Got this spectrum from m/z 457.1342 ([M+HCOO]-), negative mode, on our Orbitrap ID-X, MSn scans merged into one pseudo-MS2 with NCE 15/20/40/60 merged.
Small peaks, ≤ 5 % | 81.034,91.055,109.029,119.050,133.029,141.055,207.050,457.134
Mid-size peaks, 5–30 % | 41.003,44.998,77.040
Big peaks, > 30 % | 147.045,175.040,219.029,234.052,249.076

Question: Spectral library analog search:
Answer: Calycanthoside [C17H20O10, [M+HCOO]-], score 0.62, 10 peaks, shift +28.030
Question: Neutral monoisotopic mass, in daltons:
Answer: 412.1369
Question: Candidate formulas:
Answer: C18H19F3N4O4 (+0.4 ppm), C23H22ClFN2O2 (+1.5 ppm), C19H24O10 (-2.3 ppm), C14H21FN10S2 (-3.9 ppm); 95 CHNOPSFCl formulas within 5 ppm
Question: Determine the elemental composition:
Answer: C19H24O10
Question: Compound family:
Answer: Coumarins and derivatives / Coumarin glycosides
Question: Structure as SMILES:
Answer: COc1cc(C)c2c(OC)c(C)c(=O)oc2c1OC1OC(CO)C(O)C(O)C1O
